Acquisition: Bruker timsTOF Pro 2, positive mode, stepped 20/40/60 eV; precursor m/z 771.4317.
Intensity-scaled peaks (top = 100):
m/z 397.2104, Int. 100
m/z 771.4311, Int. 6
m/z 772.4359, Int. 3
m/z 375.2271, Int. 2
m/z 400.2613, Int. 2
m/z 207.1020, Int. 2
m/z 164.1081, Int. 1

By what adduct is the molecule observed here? [2M+Na]+. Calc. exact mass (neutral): 374.2206. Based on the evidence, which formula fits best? C21H30N2O4. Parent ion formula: C42H60N4NaO8+. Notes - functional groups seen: amide, methoxy, benzene ring. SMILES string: COc1cc(C(=O)N2CCCN(C(=O)C3CC3)CC2)ccc1OCC(C)C.
